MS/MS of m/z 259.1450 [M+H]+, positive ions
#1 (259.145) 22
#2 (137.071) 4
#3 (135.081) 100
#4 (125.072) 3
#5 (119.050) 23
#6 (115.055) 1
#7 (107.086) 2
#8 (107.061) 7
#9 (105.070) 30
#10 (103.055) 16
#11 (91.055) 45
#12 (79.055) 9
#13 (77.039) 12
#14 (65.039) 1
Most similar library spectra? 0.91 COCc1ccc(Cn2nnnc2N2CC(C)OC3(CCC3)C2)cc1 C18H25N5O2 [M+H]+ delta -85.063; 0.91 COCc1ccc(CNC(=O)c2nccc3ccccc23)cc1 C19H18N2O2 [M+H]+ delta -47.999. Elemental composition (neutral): C15H18N2O2. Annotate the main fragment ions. 135.081 C9H11O+; 119.050 C8H7O+; 105.070 C8H9+; 103.055 C8H7+; 91.055 C7H7+. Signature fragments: 91.055 = benzyl/tropylium; 77.039 = phenyl. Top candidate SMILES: N(Cc1ccc(COC)cc1)c1ccc(CO)cn1. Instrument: Bruker timsTOF Pro 2. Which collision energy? 20/40/60 eV combined. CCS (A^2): 164.4.
